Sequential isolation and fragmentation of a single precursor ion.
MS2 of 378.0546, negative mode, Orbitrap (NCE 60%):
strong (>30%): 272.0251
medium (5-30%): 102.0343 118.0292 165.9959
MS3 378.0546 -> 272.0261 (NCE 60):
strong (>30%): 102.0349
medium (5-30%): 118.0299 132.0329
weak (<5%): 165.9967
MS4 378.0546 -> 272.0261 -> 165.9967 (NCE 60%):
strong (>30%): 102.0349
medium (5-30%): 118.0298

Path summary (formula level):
C19H12N3O4S- -(C6H4NO)-> C13H8N2O3S- -(C6H4NO)-> C7H4NO2S-
What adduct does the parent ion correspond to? [M-H]-. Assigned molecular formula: C19H13N3O4S. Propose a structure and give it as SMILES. O=C(Oc1ccc(NC2=NS(=O)(=O)c3ccccc32)cc1)c1cccnc1. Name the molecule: 4-[(1,1-dioxido-1,2-benzisothiazol-3-yl)amino]phenyl nicotinate.
